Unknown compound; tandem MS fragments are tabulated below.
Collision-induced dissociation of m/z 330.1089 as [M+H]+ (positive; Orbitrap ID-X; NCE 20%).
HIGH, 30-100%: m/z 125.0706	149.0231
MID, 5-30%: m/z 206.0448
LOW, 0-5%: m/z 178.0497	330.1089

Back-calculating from [M+H]+, 330.1089 - 1.0073 yields a neutral mass of 329.1016 Da.
28 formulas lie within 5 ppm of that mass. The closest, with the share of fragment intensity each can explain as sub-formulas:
C16H15N3O5 +1.4 ppm, 100%
C11H18F3N3O3S -1.4 ppm, 100%
C13H16FN3O6 -2.1 ppm, 100%
C11H16ClN7O3 +4.0 ppm, 100%
C10H16N7O4P +4.5 ppm, 100%
Tied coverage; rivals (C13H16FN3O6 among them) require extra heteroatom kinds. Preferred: C16H15N3O5, +1.4 ppm, RDBE 11.
Explaining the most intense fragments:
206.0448 C10H8NO4+, loss of C6H8N2O
178.0497 C9H8NO3+, loss of C7H8N2O2
149.0231 C8H5O3+, loss of C8H11N3O2
125.0706 C6H9N2O+, loss of C10H7NO4
Suggested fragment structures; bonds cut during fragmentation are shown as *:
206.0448 *C(=O)CNC(=O)c1ccc2c(c1)OCO2
178.0497 *CNC(=O)c1ccc2c(c1)OCO2
149.0231 *C(=O)c1ccc2c(c1)OCO2
125.0706 *NN=C(C)c1ccco1
Note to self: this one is CC(=NNC(=O)CNC(=O)c1ccc2c(c1)OCO2)c1ccco1, C16H15N3O5.
